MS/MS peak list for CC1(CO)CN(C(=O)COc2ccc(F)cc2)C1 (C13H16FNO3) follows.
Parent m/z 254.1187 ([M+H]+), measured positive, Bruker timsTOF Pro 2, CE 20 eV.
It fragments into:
High (> 30 %): 143.095 [C7H13NO2+],254.119 [C13H17FNO3+]
Mid (5–30 %): 102.092 [C5H12NO+],114.092 [C6H12NO+],125.040 [C7H6FO+]
Low (≤ 5 %): 71.037 [C3H5NO+],84.081 [C5H10N+],142.087 [C7H12NO2+],182.062 [C9H9FNO2+]
Ion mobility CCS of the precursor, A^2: 160.3
